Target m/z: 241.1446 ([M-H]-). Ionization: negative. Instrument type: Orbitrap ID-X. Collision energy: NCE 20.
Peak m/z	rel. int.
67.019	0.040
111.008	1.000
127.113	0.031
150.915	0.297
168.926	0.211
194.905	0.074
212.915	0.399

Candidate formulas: C13H22O4 (+0.3 ppm). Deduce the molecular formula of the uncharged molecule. C13H22O4.
